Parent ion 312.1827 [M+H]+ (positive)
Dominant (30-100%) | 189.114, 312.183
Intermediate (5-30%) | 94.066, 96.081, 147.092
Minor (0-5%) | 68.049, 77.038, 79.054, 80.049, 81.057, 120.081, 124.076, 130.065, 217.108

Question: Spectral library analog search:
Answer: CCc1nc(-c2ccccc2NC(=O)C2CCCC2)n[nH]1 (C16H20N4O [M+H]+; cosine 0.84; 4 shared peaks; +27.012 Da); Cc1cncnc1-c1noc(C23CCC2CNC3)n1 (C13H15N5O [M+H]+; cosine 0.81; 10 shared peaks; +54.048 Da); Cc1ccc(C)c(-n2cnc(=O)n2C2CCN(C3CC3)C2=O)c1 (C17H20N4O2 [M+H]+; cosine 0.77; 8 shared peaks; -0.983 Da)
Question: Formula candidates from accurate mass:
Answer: C17H21N5O (+2.6 ppm), C13H26FNO6 (+3.2 ppm), C14H27F2NO2S (+7.6 ppm); 20 CHNOPSFCl formulas within 10 ppm
Question: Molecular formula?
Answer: C17H21N5O
Question: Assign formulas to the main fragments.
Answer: 189.114 C10H13N4+, 147.092 C9H11N2+, 96.081 C6H10N+
Question: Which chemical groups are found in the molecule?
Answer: secondary amine, pyridine, pyrrolidine
Question: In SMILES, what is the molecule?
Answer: c1cc(-c2noc(C34CCC3CNC4)n2)ncc1N1CCCC1
Question: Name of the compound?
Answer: rac-(1R,5R)-1-{3-[5-(pyrrolidin-1-yl)pyridin-2-yl]-1,2,4-oxadiazol-5-yl}-3-azabicyclo[3.2.0]heptane
Question: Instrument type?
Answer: Bruker timsTOF Pro 2
Question: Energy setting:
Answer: stepped 20/40/60 eV
Question: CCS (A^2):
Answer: 182.4
